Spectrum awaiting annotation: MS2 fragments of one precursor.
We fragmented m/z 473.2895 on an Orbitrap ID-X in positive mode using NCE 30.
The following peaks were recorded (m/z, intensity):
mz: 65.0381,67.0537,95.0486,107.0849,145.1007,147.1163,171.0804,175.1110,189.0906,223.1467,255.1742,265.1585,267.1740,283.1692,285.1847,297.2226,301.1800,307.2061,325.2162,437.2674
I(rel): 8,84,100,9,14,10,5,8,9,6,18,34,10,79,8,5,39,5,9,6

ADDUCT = [M+H]+
NEUTRAL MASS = 472.2825
PRECURSOR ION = C28H41O6+
FRAGMENTS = 301.1800 C19H25O3+; 283.1692 C19H23O2+; 265.1585 C19H21O+; 95.0486 C6H7O+; 67.0537 C5H7+
FORMULA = C28H40O6
RDBE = 9
CLASS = Lipids and lipid-like molecules > Steroids and steroid derivatives
NP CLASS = Terpenoids; Steroids; Ergostane steroids
GROUPS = lactone, ketone, alcohol, epoxide, steroid-type tetracycle
SMILES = C123OC1CC1C4CCC(C(C)C5CC(C)=C(CO)C(=O)O5)C4(C)CCC1C2(C)C(=O)CCC3O
NAME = Dihydrowithaferin A
MAIN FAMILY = Solanaceae
